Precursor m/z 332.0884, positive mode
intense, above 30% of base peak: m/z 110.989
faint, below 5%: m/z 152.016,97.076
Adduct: [M+H]+
Candidate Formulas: C16H17N3OS2 (-0.5 ppm), C15H19ClFNO2S (+0.7 ppm), C15H13N3O6 (+2.1 ppm); 37 CHNOPSFCl formulas within 5 ppm
Formula: C16H17N3OS2
Fragments: 110.989 C5H3OS+
Smiles: Cc1cc(C)n(C(CNC(=O)c2cccs2)c2cccs2)n1
Instrument: Orbitrap ID-X
Collision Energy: 60% (normalized)
